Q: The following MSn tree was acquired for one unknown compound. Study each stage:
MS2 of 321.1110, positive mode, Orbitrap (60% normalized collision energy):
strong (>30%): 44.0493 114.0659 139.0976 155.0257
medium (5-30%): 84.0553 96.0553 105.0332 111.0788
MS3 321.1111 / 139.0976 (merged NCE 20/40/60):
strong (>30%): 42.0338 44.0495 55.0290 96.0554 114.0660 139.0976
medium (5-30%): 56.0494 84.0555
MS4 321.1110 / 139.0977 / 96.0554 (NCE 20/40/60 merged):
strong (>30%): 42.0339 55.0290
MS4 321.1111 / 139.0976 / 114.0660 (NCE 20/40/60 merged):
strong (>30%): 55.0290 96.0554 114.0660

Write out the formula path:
C15H18ClN4O2+, minus C9H7ClO2 gives C6H11N4+, minus C2H5N gives C4H6N3+
ADDUCT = [M+H]+
FORMULA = C15H17ClN4O2
NAME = 2-(3-CHLORO-4-METHOXYPHENYL)-1-{3-METHYL-5H,6H,7H,8H-[1,2,4]TRIAZOLO[4,3-A]PYRAZIN-7-YL}ETHAN-1-ONE
SMILES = COc1ccc(CC(=O)N2CCn3c(C)nnc3C2)cc1Cl
